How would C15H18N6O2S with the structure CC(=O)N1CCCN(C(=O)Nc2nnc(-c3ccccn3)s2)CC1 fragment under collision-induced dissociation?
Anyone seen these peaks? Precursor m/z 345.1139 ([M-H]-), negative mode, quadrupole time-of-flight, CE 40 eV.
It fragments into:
209.1045	100
141.1032	24	C7H13N2O-
345.1129	12	C15H17N6O2S-
177.0243	6	C7H5N4S-
70.0662	6	C4H8N-
167.0831	3	C8H11N2O2-
167.0937	2
CCS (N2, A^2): 186.5
